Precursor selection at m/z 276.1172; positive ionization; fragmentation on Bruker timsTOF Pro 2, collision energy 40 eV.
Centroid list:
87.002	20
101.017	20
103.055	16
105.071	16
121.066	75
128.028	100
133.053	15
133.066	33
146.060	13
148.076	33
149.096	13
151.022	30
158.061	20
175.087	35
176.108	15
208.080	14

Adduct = [M+H]+
Formula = C14H17N3OS
Groups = aniline nitrogen; benzene ring
Smiles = CCOc1ccc2c(c1)CN(c1nc(C)ns1)CC2
Name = 7-ethoxy-2-(3-methyl-1,2,4-thiadiazol-5-yl)-1,2,3,4-tetrahydroisoquinoline
